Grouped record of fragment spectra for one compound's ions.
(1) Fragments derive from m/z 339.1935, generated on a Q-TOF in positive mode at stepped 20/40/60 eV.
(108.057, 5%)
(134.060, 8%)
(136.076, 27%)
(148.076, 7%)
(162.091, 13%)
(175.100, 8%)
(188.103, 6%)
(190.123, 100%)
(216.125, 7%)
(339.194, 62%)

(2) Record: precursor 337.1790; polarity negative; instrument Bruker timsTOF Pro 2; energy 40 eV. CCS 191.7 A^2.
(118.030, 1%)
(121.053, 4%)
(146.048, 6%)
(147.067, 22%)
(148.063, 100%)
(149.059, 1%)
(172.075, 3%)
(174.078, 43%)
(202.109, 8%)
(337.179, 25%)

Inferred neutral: 338.1862 from 339.1935 as [M+H]+; 338.1863 from 337.1790 as [M-H]-
FORMULA: C18H22N6O
FRAGMENTS: from the [M+H]+ precursor, 190.123 C12H16NO+; 175.100 C9H11N4+; 162.091 C10H12NO+; 136.076 C8H10NO+; 134.060 C8H8NO+
SMILES: COc1cccc(N2CCC(Nc3ncnc4c3cnn4C)CC2)c1
